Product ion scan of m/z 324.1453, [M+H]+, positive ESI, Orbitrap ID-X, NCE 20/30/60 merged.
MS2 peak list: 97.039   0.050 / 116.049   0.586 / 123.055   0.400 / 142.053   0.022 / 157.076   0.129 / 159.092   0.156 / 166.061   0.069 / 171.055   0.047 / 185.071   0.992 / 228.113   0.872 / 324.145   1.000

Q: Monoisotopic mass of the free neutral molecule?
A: 323.1382
Q: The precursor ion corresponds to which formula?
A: C17H18N5O2+
Q: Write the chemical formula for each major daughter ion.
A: 228.113 C13H14N3O+, 185.071 C11H9N2O+, 123.055 C6H7N2O+
Q: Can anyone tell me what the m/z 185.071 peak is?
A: C11H9N2O+
Q: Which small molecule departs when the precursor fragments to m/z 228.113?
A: C4H4N2O
Q: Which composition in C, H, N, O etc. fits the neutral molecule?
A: C17H17N5O2
Q: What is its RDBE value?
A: 12
Q: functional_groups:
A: amide; benzene ring; pyrazole
Q: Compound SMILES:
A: Cn1nc(-c2ccccc2)cc1C(=O)NCCn1ncccc1=O
